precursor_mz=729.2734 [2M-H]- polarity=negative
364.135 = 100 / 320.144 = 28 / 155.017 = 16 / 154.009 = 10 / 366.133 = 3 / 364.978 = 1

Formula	C17H23N3O4S
Smiles	CCc1c(NS(=O)(=O)c2ccc(C(=O)O)c(C)c2)cnn1CC(C)C
Instrument	Bruker timsTOF Pro 2
Collision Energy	stepped 20/40/60 eV
Ccs	270.8
